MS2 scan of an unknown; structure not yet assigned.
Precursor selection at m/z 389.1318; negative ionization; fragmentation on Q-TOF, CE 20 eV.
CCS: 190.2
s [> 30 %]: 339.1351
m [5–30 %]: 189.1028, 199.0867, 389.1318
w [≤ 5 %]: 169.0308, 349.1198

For [M-H]- the neutral molecule weighs 389.1318 + 1.0073 = 390.1391.
Formula: C20H20F2N2O4, -0.1 ppm, RDBE 11 (one of 135 candidates at 10 ppm).
Going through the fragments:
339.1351 C19H19N2O4-, loss of CF2
199.0867 C12H11N2O-, loss of C8H8F2O3
189.1028 C11H13N2O-, loss of C9H6F2O3
Putative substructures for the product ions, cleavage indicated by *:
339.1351 *Oc1cc2c(cc1CNC(=O)N(C)C1CCc3ccccc31)OCO2
189.1028 *NC(=O)N(C)C1CCc2ccccc21
Formula C20H20F2N2O4 - structure CN(C(=O)NCc1cc2c(cc1OC(F)F)OCO2)C1CCc2ccccc21.
